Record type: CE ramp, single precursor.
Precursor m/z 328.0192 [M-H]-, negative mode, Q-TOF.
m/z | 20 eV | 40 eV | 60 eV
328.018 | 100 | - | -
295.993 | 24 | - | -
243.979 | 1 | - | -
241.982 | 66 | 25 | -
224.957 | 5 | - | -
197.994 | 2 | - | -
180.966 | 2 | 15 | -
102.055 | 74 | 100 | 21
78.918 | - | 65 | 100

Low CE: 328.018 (C13H15BrNO4-) most intense. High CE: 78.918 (Br-) most intense.
{"fragments": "295.993 C12H11BrNO3-; 241.982 C9H9BrNO2-; 180.966 C8H6Br-; 102.055 C4H8NO2-; 78.918 Br-", "formula": "C13H16BrNO4", "smiles": "COCCC(=O)NC(CC(=O)O)c1cccc(Br)c1"}
